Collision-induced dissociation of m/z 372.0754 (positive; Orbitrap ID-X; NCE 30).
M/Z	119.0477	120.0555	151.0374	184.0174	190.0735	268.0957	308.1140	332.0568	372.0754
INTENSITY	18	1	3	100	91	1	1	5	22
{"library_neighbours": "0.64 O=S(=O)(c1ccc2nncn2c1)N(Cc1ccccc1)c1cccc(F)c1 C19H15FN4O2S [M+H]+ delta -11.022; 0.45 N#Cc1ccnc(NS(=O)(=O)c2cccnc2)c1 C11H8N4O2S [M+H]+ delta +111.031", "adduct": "[M+H]+", "formula": "C16H13N5O4S", "precursor_ion": "C16H14N5O4S+", "fragments": "332.0568 C14H12N4O4S+; 184.0174 C6H6N3O2S+; 119.0477 C6H5N3+", "rdbe": "13", "smiles": "N#CCN(c1ccc2c(c1)OCCO2)S(=O)(=O)c1ccc2nncn2c1", "name": "N-(CYANOMETHYL)-N-(2,3-DIHYDRO-1,4-BENZODIOXIN-6-YL)-[1,2,4]TRIAZOLO[4,3-A]PYRIDINE-6-SULFONAMIDE"}
